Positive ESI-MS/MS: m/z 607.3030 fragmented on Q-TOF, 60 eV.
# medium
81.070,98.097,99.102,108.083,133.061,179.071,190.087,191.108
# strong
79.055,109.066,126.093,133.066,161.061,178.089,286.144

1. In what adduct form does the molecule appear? [2M+H]+
2. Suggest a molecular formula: C17H21NO4
3. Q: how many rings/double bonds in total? 8
4. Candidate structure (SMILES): O=C(O)C(CNC(=O)C1COc2ccccc2C1)CC1CC1
